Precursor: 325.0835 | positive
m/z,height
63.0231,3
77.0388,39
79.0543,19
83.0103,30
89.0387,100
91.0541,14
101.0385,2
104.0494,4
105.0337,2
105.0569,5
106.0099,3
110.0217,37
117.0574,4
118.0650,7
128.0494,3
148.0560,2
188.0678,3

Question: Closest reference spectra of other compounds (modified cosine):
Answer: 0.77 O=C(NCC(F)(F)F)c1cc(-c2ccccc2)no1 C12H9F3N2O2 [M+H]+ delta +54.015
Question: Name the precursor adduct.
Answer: [M+H]+
Question: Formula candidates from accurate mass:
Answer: C14H19ClF2O2S (0.0 ppm), C12H15F3N2O3S (+2.1 ppm), C10H17F5N2S2 (+2.8 ppm), C14H14ClFN4O2 (-8.4 ppm); 87 CHNOPSFCl formulas within 10 ppm
Question: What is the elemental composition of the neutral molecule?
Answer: C12H15F3N2O3S
Question: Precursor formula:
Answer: C12H16F3N2O3S+
Question: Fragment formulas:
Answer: 110.0217 C3H3F3N+, 89.0387 C7H5+, 83.0103 C2H2F3+, 79.0543 C6H7+, 77.0388 C6H5+
Question: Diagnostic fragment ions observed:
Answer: 91.0541 = benzyl/tropylium; 77.0388 = phenyl
Question: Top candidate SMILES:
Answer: CCNS(=O)(=O)c1ccc(CC(=O)NCC(F)(F)F)cc1
Question: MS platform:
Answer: Bruker timsTOF Pro 2
Question: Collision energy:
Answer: 60 eV
Question: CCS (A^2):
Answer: 173.5
